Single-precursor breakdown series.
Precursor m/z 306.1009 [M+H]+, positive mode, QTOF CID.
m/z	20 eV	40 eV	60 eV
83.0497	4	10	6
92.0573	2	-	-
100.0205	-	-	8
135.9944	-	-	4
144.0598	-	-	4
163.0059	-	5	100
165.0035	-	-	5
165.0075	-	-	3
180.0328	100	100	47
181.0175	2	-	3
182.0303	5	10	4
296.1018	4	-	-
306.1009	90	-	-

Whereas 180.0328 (C8H7ClN3+) is the most intense fragment under gentle conditions, 163.0059 (C8H4ClN2+) prevails under harsh ones.
FORMULA: C15H16ClN3O2
SMILES: O=C(CCC1CCOC1)Nc1ccc2cc(Cl)cnc2n1
